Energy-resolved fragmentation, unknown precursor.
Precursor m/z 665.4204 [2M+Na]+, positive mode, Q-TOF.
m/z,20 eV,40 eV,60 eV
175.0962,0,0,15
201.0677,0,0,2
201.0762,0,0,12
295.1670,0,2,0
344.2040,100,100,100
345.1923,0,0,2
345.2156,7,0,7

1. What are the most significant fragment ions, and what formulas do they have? 201.0762 C10H9N4O+
2. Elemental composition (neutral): C16H27N5O2
3. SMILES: COCCC1(CNC(=O)NCCc2nnc3n2CCC3)CCC1
